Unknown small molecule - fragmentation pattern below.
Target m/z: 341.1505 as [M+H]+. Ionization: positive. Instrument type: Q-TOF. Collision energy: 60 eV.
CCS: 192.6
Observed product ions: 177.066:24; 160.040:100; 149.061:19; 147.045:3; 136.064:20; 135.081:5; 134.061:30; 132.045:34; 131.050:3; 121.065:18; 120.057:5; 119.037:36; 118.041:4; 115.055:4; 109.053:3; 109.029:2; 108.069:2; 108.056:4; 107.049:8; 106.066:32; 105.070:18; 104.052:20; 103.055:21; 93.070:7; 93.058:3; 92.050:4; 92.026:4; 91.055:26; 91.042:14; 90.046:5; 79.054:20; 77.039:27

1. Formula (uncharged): C19H20N2O4
2. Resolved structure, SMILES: C=CCc1cc(OC)ccc1OCC(=O)Nc1ccc(C(N)=O)cc1
